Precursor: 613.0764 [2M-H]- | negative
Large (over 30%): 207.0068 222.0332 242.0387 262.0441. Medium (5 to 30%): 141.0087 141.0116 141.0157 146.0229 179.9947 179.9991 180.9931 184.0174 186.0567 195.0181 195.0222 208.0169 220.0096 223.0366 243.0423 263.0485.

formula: C12H12ClF2NO4
precursor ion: C24H23Cl2F4N2O8-
rdbe: 6
smiles: COc1cc(C(=O)NC(CC(F)F)C(=O)O)ccc1Cl
name: 2-[(4-chloro-3-methoxyphenyl)formamido]-4,4-difluorobutanoic acid
instrument: Bruker timsTOF Pro 2
collision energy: 60 eV
ccs: 232.2
